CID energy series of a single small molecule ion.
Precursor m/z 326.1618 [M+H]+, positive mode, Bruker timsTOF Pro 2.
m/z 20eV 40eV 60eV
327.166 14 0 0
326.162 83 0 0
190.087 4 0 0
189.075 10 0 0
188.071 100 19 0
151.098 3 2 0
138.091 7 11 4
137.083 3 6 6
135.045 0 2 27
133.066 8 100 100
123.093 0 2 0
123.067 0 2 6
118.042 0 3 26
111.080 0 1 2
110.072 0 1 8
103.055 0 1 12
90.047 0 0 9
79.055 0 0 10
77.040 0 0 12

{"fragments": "188.071 C11H10NO2+, 77.040 C6H5+", "formula": "C17H19N5O2", "smiles": "COc1ccc(-c2cnc(CN3CCn4c(C)nnc4C3)o2)cc1"}
